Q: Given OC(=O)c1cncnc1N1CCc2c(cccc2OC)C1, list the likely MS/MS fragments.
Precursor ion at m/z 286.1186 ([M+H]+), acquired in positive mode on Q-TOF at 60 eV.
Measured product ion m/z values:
81.045 (43), 91.055 (26), 96.056 (24), 103.055 (30), 104.062 (33), 108.056 (38), 131.049 (100), 146.060 (19)
Ion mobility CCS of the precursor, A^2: 169.2
